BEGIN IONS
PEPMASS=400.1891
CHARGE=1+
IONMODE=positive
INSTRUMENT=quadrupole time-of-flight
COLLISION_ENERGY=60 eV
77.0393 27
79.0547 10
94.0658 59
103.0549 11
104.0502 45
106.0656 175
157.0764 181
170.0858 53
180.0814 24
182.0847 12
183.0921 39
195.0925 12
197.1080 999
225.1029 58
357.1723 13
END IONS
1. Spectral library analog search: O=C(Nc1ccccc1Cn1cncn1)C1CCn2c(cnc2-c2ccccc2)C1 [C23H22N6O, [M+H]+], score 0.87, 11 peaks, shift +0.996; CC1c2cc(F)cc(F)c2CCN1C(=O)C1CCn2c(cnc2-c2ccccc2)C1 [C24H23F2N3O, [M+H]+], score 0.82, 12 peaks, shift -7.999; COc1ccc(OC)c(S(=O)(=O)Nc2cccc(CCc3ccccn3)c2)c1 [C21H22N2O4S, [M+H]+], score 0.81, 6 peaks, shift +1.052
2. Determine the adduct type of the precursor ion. [M+H]+
3. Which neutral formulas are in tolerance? C13H28Cl2FN9 (-2.6 ppm), C22H21N7O (+2.7 ppm), C23H26FNO4 (-6.9 ppm); 89 CHNOPSFCl formulas within 10 ppm
4. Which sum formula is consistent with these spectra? C22H21N7O
5. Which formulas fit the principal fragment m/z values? 197.1080 C13H13N2+, 157.0764 C10H9N2+, 106.0656 C7H8N+
6. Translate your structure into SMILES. C1Cn2c(cnc2-c2ccccc2)CC1C(=O)Nc1ccc(Cc2nnn[nH]2)cc1
